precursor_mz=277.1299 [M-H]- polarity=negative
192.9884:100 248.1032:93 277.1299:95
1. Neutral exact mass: 278.1379
2. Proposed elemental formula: C13H18N4O3
3. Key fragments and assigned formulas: 248.1032 C12H14N3O3-
4. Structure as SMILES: O=C1CC(C(=O)Nc2cnn(CC3CCCO3)c2)CN1
5. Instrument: Orbitrap ID-X
6. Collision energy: NCE 30
